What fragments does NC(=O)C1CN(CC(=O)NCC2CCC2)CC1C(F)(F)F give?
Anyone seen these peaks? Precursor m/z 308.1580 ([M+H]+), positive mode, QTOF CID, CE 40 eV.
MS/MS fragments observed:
    m/z=195.0746, I=100
    m/z=166.0482, I=54
    m/z=138.0530, I=16
    m/z=178.0479, I=16
    m/z=150.0528, I=4
    m/z=137.0212, I=3
    m/z=82.0656, I=2
